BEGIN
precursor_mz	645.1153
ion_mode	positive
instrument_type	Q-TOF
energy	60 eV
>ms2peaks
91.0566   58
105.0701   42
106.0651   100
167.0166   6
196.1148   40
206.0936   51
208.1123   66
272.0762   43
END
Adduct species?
[2M+H]+
From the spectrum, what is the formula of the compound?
C15H15ClN2O2S
Annotate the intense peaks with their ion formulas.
105.0701 C8H9+
Assigned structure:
C=CCN(CCc1ccccc1)C(=O)c1snc(O)c1Cl
